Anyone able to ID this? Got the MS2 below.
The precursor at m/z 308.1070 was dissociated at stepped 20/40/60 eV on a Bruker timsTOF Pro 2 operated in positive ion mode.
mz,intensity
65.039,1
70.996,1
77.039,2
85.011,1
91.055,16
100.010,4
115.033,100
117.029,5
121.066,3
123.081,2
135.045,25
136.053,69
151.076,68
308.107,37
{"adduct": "[M+H]+", "formula": "C14H17N3O3S", "smiles": "CCc1nnsc1C(=O)NCc1cccc(OC)c1OC"}
